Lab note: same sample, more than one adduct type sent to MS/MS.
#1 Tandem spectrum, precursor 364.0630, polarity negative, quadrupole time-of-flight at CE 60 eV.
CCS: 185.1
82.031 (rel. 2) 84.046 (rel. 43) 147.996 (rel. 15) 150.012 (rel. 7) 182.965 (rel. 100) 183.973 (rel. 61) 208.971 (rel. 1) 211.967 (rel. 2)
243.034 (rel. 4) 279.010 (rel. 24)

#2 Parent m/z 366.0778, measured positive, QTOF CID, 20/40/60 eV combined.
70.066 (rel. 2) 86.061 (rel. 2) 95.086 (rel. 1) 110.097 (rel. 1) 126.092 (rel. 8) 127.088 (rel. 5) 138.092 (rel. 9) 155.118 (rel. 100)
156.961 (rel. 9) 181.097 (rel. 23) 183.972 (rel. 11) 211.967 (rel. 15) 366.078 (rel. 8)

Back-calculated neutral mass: 365.0703 from 364.0630 as [M-H]-; 365.0705 from 366.0778 as [M+H]+.
1. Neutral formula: C17H17Cl2N3O2
2. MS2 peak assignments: from the [M-H]- precursor, 279.010 C13H9Cl2N2O-, 183.973 C8H4Cl2N-, 182.965 C8H3Cl2N-, 147.996 C8H3ClN-, 84.046 C4H6NO-
3. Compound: 1'-(3,5-dichloro-1H-indole-2-carbonyl)-[1,3'-bipyrrolidin]-2-one
4. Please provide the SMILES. O=C(c1[nH]c2ccc(Cl)cc2c1Cl)N1CCC(N2CCCC2=O)C1
